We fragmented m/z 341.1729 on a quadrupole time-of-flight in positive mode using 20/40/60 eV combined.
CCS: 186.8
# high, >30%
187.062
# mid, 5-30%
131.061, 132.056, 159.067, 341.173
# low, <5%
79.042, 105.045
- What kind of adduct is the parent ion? [M+H]+
- Formula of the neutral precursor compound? C17H20N6O2
- Structural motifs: lactam; urea; pyridine; piperidine; pyrazole
- Which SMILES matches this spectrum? CN1CC2C(CCCN2C(=O)Nc2cnn(-c3ccncc3)c2)C1=O
